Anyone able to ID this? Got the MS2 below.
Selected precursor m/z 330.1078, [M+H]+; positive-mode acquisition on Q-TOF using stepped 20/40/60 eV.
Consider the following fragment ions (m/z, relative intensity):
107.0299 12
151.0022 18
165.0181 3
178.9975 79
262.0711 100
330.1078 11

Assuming [M+H]+, what neutral mass results? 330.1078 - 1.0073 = 329.1005 Da.
Accurate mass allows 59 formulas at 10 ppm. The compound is C17H16FN3OS (+2.2 ppm, 11 rings plus double bonds).
Product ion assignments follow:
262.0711 C14H13FNOS+, loss of C3H4N2
178.9975 C9H4FOS+, loss of C8H13N3
151.0022 C8H4FS+, loss of C9H13N3O
Portions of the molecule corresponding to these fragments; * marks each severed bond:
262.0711 *CC1CCCN1C(=O)c1cc2cc(F)ccc2s1
178.9975 *C(=O)c1cc2cc(F)ccc2s1
151.0022 *c1cc2cc(F)ccc2s1
All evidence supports C17H16FN3OS with the connectivity c1ccn(CC2CCCN2C(=O)c2cc3cc(F)ccc3s2)n1.
